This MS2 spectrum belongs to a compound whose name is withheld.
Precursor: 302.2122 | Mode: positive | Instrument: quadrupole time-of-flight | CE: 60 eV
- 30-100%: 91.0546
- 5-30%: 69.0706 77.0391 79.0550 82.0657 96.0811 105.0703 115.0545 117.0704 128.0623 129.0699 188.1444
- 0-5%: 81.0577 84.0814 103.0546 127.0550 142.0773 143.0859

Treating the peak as [M+H]+ leaves a neutral of 302.2122 - 1.0073 = 301.2049 Da.
Q: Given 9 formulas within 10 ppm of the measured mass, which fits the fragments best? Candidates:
C12H27N7S +0.2 ppm, 75%
C19H27NO2 +2.5 ppm, 100%
C14H28ClN5 +5.3 ppm, 26%
C12H24FN7O +7.6 ppm, 83%
C14H25F2N5 -9.6 ppm, 81%
C19H27NO2 accounts for the largest share of fragment intensity and is selected (+2.5 ppm, RDBE 7).
The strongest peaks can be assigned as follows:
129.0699 C10H9+, loss of C9H19NO2
128.0623 C10H8+, loss of C9H20NO2
117.0704 C9H9+, loss of C10H19NO2
105.0703 C8H9+, loss of C11H19NO2
96.0811 C6H10N+, loss of C13H18O2
91.0546 C7H7+, loss of C12H21NO2; benzyl/tropylium
82.0657 C5H8N+, loss of C14H20O2
79.0550 C6H7+, loss of C13H21NO2
69.0706 C5H9+, loss of C14H19NO2
Bond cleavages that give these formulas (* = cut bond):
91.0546 *Cc1ccccc1
79.0550 *c1ccccc1
69.0706 *C1CCCC1
What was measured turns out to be C1CCCC1C(=O)N1CCCC(CO)(Cc2ccccc2)C1, i.e. C19H27NO2.
